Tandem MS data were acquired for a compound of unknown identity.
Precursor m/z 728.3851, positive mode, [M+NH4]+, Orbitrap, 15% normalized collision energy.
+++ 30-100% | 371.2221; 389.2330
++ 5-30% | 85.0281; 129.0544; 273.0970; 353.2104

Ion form [M+NH4]+; neutral M computed as 728.3851 - 18.0338 = 710.3513.
Entry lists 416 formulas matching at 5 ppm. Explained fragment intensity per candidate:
C42H51F4O3P +0.1 ppm, 100%
C36H54O14 -0.1 ppm, 100%
C30H47FN10O9 +0.2 ppm, 100%
C36H45F3N8O4 -0.4 ppm, 100%
Rather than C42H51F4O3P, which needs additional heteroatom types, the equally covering C36H54O14 is selected (-0.1 ppm, RDBE 10).
How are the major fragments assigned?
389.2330 C23H33O5+, loss of C13H25NO9
371.2221 C23H31O4+, loss of C13H27NO10
353.2104 C23H29O3+, loss of C13H29NO11
273.0970 C12H17O7+, loss of C24H41NO7
129.0544 C6H9O3+, loss of C30H49NO11
85.0281 C4H5O2+, loss of C32H53NO12
Parts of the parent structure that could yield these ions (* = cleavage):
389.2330 *OC1CCC2(C=O)C(CCC3C2CCC2(C)C(C4=CC(=O)OC4)CCC32O)C1
371.2221 *C1CCC2(C=O)C(CCC3C2CCC2(C)C(C4=CC(=O)OC4)CCC32O)C1
353.2104 *C1CCC2(C=O)C(CCC3C2CCC2(C)C(C4=CC(=O)OC4)CCC32*)C1
85.0281 *C1=CC(=O)OC1
Which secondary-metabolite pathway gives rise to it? Terpenoids; Steroids
Organisms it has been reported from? Strophanthus boivinii, Apocynum cannabinum
Hit: Boivinide A, C36H54O14, COC1C(O)C(OC2CCC3(C=O)C(CCC4C3CCC3(C)C(C5=CC(=O)OC5)CCC43O)C2)OC(C)C1OC1OC(CO)C(O)C(O)C1O
